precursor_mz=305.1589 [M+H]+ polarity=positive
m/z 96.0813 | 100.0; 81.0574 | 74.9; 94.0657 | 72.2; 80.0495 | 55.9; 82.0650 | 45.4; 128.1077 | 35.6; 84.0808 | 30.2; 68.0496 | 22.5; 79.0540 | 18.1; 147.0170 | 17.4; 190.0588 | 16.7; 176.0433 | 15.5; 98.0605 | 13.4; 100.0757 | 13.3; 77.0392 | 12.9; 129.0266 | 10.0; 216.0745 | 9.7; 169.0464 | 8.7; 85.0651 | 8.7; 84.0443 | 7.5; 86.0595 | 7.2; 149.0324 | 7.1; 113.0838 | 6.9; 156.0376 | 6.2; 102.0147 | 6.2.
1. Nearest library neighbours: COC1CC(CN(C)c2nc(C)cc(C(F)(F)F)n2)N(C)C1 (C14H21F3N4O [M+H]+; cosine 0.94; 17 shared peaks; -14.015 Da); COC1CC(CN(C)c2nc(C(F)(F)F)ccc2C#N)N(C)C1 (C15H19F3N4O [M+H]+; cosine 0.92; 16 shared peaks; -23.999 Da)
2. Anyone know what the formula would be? C13H19F3N4O
3. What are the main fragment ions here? 128.1077 C7H14NO+; 96.0813 C6H10N+; 94.0657 C6H8N+; 84.0808 C5H10N+; 82.0650 C5H8N+; 80.0495 C5H6N+; 79.0540 C6H7+; 68.0496 C4H6N+
4. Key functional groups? methoxy; tertiary amine; pyrrolidine; pyrimidine; trifluoromethyl
5. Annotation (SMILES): COC1CC(CN(C)c2nccc(C(F)(F)F)n2)N(C)C1
6. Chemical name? N-{[(2S,4S)-4-methoxy-1-methylpyrrolidin-2-yl]methyl}-N-methyl-4-(trifluoromethyl)pyrimidin-2-amine
7. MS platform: Bruker timsTOF Pro 2
8. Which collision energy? 60 eV
9. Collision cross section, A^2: 155.9
